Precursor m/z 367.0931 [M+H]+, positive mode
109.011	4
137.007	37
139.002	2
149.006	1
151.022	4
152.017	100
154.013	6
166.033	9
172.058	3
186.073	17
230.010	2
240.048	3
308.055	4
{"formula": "C17H16F2N2O3S", "precursor_ion": "C17H17F2N2O3S+", "smiles": "C(=O)(Nc1ccc(C)c(OC(F)F)c1)c1ccccc1SCC(N)=O", "instrument": "Bruker timsTOF Pro 2", "collision_energy": "40 eV", "ccs": "185.7"}
